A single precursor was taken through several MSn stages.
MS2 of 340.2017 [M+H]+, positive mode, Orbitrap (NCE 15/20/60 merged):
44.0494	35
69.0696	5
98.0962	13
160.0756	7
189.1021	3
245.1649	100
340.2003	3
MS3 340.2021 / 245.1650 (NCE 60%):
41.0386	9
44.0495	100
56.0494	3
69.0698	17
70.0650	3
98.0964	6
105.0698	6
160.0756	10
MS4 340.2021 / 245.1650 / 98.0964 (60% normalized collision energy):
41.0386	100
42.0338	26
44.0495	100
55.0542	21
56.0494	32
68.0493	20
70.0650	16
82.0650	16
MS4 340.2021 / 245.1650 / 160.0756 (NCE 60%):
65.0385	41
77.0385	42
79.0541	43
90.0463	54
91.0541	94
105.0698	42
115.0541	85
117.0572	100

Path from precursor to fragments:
C20H26N3O2+, minus C5H5NO gives C15H21N2O+, minus C9H9NO gives C6H12N+
C20H26N3O2+, minus C5H5NO gives C15H21N2O+, minus C5H11N gives C10H10NO+
Q: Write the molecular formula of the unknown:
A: C20H25N3O2
Q: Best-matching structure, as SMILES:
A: Cc1cc(C)cc(NC(=O)N2CCCC(COc3ccncc3)C2)c1
